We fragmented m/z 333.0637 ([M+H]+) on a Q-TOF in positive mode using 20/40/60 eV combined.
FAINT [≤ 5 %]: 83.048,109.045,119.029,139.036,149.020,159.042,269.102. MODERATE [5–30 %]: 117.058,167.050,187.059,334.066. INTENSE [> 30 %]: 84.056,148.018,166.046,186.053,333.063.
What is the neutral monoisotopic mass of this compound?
332.0555
Suggest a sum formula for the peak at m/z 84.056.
C3H6N3+
Elemental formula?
C12H11F3N4O2S
functional_groups:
aniline nitrogen, sulfonamide, benzene ring, trifluoromethyl
Report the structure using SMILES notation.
Cn1nncc1S(=O)(=O)N1CCc2c1cccc2C(F)(F)F
